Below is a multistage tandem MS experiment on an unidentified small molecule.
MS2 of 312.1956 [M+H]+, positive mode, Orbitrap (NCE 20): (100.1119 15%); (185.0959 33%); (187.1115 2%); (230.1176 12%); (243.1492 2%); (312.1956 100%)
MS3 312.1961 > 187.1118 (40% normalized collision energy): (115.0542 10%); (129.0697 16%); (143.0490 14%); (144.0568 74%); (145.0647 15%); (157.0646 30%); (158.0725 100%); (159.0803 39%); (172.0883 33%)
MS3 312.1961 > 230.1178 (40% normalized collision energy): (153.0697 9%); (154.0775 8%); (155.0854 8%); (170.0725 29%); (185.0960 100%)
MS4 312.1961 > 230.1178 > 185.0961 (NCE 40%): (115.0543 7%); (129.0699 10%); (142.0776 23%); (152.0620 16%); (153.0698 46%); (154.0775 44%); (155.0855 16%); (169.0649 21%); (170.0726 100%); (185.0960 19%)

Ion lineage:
C20H26NO2+ -(C7H11NO)-> C13H15O+
C20H26NO2+ -(C6H10)-> C14H16NO2+ -(CH3NO)-> C13H13O+
FORMULA: C20H25NO2
SMILES: C1CCCC(NC(=O)C(C)c2ccc3cc(OC)ccc3c2)C1
